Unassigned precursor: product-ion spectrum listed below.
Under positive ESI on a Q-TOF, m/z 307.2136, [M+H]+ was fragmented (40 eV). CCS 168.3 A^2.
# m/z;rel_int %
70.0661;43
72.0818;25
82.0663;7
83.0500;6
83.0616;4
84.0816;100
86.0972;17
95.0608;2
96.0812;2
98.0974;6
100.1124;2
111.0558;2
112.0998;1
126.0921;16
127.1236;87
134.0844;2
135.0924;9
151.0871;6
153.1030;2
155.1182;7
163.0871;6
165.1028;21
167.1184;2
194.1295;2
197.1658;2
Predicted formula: C16H26N4O2. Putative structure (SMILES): CCN1CCCN(CC2CCOC2c2nccn2C)CC1=O.
